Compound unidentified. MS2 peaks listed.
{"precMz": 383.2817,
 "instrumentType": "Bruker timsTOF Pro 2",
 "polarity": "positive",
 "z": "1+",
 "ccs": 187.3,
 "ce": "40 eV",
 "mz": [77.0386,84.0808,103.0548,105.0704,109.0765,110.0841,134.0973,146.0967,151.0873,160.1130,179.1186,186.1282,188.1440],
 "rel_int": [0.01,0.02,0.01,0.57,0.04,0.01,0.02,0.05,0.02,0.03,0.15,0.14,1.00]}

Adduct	[M+H]+
Neutral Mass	382.2733
Formula	C23H34N4O
Smiles	N(C1CCN(CCc2ccccc2)CC1)C1CCCOC1c1nccn1CC
